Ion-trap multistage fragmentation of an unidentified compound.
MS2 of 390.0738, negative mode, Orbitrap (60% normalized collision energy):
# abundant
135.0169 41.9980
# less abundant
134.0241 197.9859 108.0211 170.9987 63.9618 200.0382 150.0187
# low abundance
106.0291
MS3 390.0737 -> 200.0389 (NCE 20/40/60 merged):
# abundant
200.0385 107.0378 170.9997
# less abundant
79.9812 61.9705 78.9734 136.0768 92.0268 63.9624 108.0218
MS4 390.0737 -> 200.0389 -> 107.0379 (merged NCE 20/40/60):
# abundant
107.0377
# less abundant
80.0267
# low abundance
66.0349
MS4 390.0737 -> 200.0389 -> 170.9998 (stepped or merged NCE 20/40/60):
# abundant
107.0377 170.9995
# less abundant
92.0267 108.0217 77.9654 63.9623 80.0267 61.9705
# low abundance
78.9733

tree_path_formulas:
C15H15F3N3O4S- -(C7H5F3N2O)-> C8H10NO3S- -(C2H5O2S)-> C6H5NO-
C15H15F3N3O4S- -(C7H5F3N2O)-> C8H10NO3S- -(C2H5)-> C6H5NO3S-
Question: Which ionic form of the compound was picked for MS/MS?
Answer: [M-H]-
Question: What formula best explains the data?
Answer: C15H16F3N3O4S
Question: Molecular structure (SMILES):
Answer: CCOc1cccc(S(=O)(=O)NC(=O)C(C)n2ccc(C(F)(F)F)n2)c1
